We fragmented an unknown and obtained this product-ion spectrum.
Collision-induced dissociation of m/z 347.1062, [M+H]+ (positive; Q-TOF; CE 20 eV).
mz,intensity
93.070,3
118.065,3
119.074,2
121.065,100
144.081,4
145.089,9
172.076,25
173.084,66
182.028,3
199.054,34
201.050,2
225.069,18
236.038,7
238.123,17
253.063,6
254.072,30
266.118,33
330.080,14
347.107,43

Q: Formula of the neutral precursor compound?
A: C17H18N2O4S
Q: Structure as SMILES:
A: CC(Oc1ccccc1)C(=O)N1CCc2ccc(S(N)(=O)=O)cc21
